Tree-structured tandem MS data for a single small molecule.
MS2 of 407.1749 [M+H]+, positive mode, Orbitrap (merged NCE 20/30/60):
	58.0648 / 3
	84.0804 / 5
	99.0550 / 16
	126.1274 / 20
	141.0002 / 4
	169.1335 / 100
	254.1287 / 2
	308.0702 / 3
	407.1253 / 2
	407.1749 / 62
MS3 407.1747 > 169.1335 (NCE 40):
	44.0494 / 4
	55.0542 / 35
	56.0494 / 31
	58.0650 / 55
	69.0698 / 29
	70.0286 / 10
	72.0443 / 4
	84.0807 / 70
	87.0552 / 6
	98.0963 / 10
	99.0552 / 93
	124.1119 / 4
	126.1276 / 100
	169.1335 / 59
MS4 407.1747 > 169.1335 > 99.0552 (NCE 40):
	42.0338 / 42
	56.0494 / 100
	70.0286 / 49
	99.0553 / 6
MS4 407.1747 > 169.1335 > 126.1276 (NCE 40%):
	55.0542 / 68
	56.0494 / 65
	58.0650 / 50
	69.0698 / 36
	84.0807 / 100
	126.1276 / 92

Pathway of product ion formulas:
C19H27N4O4S+ -(C10H10N2O3S)-> C9H17N2O+ -(C5H10)-> C4H7N2O+
C19H27N4O4S+ -(C10H10N2O3S)-> C9H17N2O+ -(CHNO)-> C8H16N+
formula: C19H26N4O4S
smiles: C1CN(CCNC(=O)c2nc(CCS(=O)(=O)c3ccccc3)no2)CCC1C
name: 3-[2-(BENZENESULFONYL)ETHYL]-N-[2-(4-METHYLPIPERIDIN-1-YL)ETHYL]-1,2,4-OXADIAZOLE-5-CARBOXAMIDE
